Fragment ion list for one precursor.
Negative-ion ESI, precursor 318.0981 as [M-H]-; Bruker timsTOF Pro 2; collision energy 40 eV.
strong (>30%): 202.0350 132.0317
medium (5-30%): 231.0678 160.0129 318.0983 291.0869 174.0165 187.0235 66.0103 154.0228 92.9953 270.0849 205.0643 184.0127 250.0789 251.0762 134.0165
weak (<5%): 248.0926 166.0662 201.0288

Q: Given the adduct [M-H]-, what is the neutral mass? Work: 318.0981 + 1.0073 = 319.1054 Da.
Tolerance 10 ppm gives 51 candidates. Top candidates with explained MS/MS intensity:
C12H13F4N5O -0.8 ppm, 84%
C10H18N5O5P +2.6 ppm, 85%
C15H12F3N5 +2.8 ppm, 89%
C12H19ClFN5S +6.3 ppm, 87%
The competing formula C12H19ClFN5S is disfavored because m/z 248.0926, explained by C15H12F3N5 as C14H10N5-, is not a subformula ion of it.
Fragments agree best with C15H12F3N5, which has 11 rings plus double bonds and a +2.8 ppm error.
Going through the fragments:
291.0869 C14H10F3N4-, loss of hydrogen cyanide (CHN)
248.0926 C14H10N5-, loss of CHF3
231.0678 C14H7N4-, loss of CH4F3N
202.0350 C6H3F3N5-, loss of C9H8
187.0235 C6H2F3N4-, loss of C9H9N
154.0228 C6H2F2N3-, loss of C9H9FN2
132.0317 C5H2N5-, loss of C10H9F3
Likely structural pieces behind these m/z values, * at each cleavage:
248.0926 *c1cc(NCC2Cc3ccccc32)n2ncnc2n1
202.0350 *Nc1cc(C(F)(F)F)nc2ncnn12
187.0235 *c1cc(C(F)(F)F)nc2ncnn12
132.0317 *Nc1cc(*)nc2ncnn12
The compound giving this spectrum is N-({bicyclo[4.2.0]octa-1,3,5-trien-7-yl}methyl)-5-(trifluoromethyl)-[1,2,4]triazolo[1,5-a]pyrimidin-7-amine, C15H12F3N5, SMILES FC(F)(F)c1cc(NCC2Cc3ccccc32)n2ncnc2n1.
